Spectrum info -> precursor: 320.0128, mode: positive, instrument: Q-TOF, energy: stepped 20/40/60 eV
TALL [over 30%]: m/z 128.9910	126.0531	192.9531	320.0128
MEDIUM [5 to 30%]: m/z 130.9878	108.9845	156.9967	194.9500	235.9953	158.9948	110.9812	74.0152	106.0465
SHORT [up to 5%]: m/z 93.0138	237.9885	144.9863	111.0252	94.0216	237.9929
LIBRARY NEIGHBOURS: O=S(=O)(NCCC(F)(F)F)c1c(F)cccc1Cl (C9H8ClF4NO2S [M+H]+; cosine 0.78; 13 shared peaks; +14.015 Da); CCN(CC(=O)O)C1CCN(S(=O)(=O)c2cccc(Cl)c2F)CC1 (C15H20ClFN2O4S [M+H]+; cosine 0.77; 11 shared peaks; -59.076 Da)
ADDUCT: [M+H]+
FORMULA: C10H10ClF4NO2S
PRECURSOR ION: C10H11ClF4NO2S+
FRAGMENTS: 192.9531 C6H3ClFO2S+, 126.0531 C4H7F3N+, 108.9845 C6H2Cl+
SMILES: O=S(=O)(c1cc(F)ccc1Cl)N(C)CCC(F)(F)F
